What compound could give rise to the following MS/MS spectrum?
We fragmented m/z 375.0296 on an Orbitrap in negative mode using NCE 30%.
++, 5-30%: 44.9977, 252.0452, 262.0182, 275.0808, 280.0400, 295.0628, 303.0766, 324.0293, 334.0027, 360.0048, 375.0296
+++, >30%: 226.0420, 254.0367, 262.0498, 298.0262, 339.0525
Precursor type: [M-H]-. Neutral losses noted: ClH (hydrogen chloride) to 339.0525. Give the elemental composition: C18H14Cl2N2O3. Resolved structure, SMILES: OC(=O)c1ccccc1Nc1c(Cl)cc(-c2c(C)noc2C)cc1Cl. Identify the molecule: FB23.
